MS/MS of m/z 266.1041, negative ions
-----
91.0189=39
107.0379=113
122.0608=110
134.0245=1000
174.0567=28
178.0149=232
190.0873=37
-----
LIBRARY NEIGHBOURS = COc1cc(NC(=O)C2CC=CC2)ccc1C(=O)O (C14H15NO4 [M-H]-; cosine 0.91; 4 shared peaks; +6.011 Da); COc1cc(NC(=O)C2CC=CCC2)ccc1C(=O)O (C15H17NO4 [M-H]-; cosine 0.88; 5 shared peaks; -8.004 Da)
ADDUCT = [M-H]-
FORMULA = C13H17NO5
FRAGMENTS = 178.0149 C8H4NO4-, 134.0245 C7H4NO2-, 122.0608 C7H8NO-, 107.0379 C6H5NO-, 91.0189 C6H3O-
SMILES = CCC(OC)C(=O)Nc1ccc(C(=O)O)c(OC)c1
NAME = 2-methoxy-4-(2-methoxybutanamido)benzoic acid
INSTRUMENT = Bruker timsTOF Pro 2
COLLISION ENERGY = 40 eV
CCS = 164.2
